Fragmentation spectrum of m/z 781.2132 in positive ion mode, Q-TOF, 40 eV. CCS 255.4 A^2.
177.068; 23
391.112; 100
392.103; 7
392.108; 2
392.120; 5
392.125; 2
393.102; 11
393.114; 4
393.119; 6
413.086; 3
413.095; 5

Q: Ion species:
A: [2M+H]+
Q: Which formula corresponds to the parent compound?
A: C14H22N4O5S2
Q: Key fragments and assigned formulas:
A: 177.068 C6H13N2O2S+
Q: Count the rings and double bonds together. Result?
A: 6
Q: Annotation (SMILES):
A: c1(S(N)(=O)=O)cccc(NC(=O)CCN2CCN(S(C)(=O)=O)CC2)c1
Q: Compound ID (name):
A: 3-(4-methanesulfonylpiperazin-1-yl)-N-(3-sulfamoylphenyl)propanamide
